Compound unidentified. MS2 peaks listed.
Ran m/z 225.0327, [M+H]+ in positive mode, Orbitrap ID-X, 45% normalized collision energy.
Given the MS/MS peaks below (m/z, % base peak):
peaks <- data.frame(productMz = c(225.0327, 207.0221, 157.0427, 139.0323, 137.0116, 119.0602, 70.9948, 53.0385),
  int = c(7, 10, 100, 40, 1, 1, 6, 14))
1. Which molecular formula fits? C9H8N2O3S
2. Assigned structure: Cc1sc2ncc(C(=O)O)c(=O)n2c1C
